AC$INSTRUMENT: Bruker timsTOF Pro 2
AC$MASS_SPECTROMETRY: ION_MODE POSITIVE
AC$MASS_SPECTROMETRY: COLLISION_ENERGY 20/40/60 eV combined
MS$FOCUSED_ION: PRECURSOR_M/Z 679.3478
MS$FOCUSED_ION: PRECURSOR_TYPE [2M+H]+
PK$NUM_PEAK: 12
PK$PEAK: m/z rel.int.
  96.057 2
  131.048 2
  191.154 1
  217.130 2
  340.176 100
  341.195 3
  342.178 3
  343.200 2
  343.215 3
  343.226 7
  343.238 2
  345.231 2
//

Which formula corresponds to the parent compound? C18H21N5O2. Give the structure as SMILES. O=C1CC(c2ccccc2)N(C(=O)C2CCc3nncn3C2)CCN1.
